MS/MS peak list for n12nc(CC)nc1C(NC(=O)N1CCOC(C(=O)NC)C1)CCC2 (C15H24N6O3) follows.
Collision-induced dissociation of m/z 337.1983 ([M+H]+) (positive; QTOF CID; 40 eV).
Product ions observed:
68.050 2
83.061 4
86.060 21
145.098 10
150.103 100
193.109 44
CCS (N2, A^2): 175.9
